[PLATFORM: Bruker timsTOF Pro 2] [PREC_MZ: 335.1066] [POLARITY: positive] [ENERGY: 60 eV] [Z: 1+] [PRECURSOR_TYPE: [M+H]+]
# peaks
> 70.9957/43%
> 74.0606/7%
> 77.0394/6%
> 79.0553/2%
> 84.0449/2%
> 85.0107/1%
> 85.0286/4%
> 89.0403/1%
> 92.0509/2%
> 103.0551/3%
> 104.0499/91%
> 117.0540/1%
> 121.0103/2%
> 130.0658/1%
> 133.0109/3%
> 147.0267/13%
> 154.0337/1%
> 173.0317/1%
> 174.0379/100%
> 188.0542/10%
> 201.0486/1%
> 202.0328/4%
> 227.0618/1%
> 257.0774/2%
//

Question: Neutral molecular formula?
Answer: C16H18N2O4S
Question: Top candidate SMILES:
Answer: COC(=O)C(C)(CO)NC(=O)Cc1csc(-c2ccccc2)n1
